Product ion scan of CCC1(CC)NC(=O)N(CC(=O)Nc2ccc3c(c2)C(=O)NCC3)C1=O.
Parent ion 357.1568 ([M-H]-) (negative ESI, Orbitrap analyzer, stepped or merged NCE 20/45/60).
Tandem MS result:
| m/z | rel. int. | ion |
|---|---|---|
| 357.157 | 100 | C18H21N4O4- |
| 313.094 | 14 | C15H13N4O4- |
| 244.072 | 9 | C12H10N3O3- |
| 218.093 | 19 | C11H12N3O2- |
| 161.071 | 21 | C9H9N2O- |
| 155.082 | 12 | C7H11N2O2- |
| 125.035 | 16 | C5H5N2O2- |
| 41.998 | 21 | CNO- |
